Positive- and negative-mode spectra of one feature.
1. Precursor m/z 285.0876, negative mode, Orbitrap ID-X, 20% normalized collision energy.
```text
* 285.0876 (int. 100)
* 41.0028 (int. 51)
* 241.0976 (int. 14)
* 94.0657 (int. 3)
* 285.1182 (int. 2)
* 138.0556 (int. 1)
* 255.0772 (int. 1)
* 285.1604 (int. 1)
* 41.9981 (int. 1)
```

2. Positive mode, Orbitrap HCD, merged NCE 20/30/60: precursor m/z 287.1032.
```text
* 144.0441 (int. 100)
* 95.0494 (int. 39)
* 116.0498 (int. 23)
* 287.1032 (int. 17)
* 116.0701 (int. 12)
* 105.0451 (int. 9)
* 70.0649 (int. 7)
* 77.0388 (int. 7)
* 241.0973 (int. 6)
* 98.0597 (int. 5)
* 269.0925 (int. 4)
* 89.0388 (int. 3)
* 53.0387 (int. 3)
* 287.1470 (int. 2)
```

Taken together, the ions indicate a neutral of 286.0949 from 285.0876 as [M-H]-; 286.0959 from 287.1032 as [M+H]+.
1. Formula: C15H14N2O4
2. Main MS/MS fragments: from the [M-H]- precursor, 241.0976 C14H13N2O2-, 41.0028 C2HO-
3. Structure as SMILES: o1nc(-c2ccccc2)cc1C(=O)N1CCC(C(=O)O)C1
4. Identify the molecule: 1-(3-phenyl-1,2-oxazole-5-carbonyl)pyrrolidine-3-carboxylic acid
